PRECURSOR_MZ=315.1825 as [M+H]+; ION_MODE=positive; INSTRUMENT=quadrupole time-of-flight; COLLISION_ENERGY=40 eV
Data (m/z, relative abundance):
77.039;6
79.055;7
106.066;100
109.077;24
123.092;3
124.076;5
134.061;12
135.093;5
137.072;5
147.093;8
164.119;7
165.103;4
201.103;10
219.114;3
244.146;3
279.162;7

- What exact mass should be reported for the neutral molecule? 314.1743
- Write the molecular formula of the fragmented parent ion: C17H23N4O2+
- Fragmentation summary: 201.103 C12H13N2O+, 147.093 C9H11N2+, 134.061 C8H8NO+, 109.077 C6H9N2+, 106.066 C7H8N+
- The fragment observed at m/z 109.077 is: C6H9N2+
- Anyone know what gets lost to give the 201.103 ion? C5H10N2O
- MolecularFormula: C17H22N4O2
- Degree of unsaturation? 9
- Annotated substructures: amide; pyridine; pyrazole
- Which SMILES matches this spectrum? Cc1cnc(C(=O)NC2CCOC2c2cn(C)nc2C)cc1C
- Identity: rac-N-[(2R,3S)-2-(1,3-dimethyl-1H-pyrazol-4-yl)oxolan-3-yl]-4,5-dimethylpyridine-2-carboxamide
